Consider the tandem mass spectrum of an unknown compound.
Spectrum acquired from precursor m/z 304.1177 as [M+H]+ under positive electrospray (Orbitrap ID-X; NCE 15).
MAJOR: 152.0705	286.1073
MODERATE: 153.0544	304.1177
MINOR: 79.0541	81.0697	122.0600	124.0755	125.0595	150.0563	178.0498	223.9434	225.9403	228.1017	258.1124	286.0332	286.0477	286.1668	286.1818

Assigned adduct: [M+H]+. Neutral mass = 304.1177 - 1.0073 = 303.1104 Da.
20 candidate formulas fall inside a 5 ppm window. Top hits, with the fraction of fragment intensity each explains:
C14H19F2NO2S -0.1 ppm, 96%
C16H17NO5 -0.8 ppm, 97%
C8H19ClFN5O4 -1.8 ppm, 64%
C9H17N7O3S -3.1 ppm, 96%
C9H23ClN3O4P -3.5 ppm, 62%
best_formula=C16H17NO5 ppm_error=-0.8 rdbe=9
The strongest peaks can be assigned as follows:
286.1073 C16H16NO4+, loss of water (H2O)
153.0544 C8H9O3+, loss of C8H9NO2
152.0705 C8H10NO2+, loss of C8H8O3
Pieces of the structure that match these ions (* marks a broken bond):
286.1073 *C(=O)C1CC=CCC1C(=O)Nc1cc2c(cc1C)OCO2
153.0544 *C(=O)C1CC=CCC1C(=O)O
152.0705 *Nc1cc2c(cc1C)OCO2
The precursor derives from 6-[(6-methyl-1,3-benzodioxol-5-yl)carbamoyl]cyclohex-3-ene-1-carboxylic acid (C16H17NO5), SMILES Cc1cc2c(cc1NC(=O)C1CC=CCC1C(=O)O)OCO2.
